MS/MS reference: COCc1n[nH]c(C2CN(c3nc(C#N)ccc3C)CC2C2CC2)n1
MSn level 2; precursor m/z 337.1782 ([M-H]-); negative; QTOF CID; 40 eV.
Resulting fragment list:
125.059 14
132.057 8
132.082 17
142.040 11
160.088 13
192.112 67
337.176 100
